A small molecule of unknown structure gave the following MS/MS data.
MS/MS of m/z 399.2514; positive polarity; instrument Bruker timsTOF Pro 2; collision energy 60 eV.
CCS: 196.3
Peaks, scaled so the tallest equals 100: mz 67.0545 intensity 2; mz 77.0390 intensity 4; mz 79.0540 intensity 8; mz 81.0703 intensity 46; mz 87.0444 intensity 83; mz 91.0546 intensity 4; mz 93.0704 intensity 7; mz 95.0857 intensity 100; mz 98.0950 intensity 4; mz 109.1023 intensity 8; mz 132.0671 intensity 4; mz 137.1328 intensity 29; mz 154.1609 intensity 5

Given [M+H]+, one obtains M = 399.2514 - 1.0073 = 398.2441 Da.
55 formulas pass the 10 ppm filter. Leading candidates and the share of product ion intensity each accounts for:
C18H31FN6O3 -0.1 ppm, 99%
C19H35N4O3P -1.4 ppm, 99%
C20H35ClN4O2 -1.8 ppm, 99%
C21H30N6O2 +2.8 ppm, 99%
C20H34N2O6 +6.1 ppm, 99%
C20H34N2O6 and C21H30N6O2 explain the fragments about equally well. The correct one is C20H34N2O6 (+6.1 ppm, RDBE 5).
Fragment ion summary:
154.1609 C10H20N+, loss of C10H15NO6
137.1328 C10H17+, loss of C10H18N2O6
132.0671 C5H10NO3+, loss of C15H25NO3
109.1023 C8H13+, loss of C12H22N2O6
95.0857 C7H11+, loss of C13H24N2O6
93.0704 C7H9+, loss of C13H26N2O6
87.0444 C4H7O2+, loss of C16H28N2O4
81.0703 C6H9+, loss of C14H26N2O6
79.0540 C6H7+, loss of C14H28N2O6
Bond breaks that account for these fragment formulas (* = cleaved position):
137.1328 *CC1(C)CC(*)CC(C)(C)C1
The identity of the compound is CC1(C)CC(NC(=O)C2COCCO2)CC(C)(CNC(=O)C2COCCO2)C1, formula C20H34N2O6.
